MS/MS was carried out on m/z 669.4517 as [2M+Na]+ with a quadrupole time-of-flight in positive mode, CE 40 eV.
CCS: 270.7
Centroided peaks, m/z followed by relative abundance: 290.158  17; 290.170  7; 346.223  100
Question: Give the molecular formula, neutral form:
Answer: C16H29N5O2
